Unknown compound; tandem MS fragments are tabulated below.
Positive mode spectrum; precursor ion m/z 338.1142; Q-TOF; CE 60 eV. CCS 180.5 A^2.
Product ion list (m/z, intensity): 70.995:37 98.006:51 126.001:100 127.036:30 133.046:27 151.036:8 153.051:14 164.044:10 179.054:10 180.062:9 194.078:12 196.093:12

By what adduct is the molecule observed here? [M+H]+
Uncharged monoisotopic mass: 337.1060
Top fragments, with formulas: 194.078 C11H10F2N+, 153.051 C9H7F2+, 127.036 C7H5F2+, 126.001 C5H4NOS+, 98.006 C4H4NS+
What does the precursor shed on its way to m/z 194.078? C5H8N2OS
Determine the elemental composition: C16H17F2N3OS
Report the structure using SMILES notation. c1c(C2C(NC(=O)c3scnc3C)CCN2C)ccc(F)c1F
Molecule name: N-[2-(3,4-difluorophenyl)-1-methylpyrrolidin-3-yl]-4-methyl-1,3-thiazole-5-carboxamide
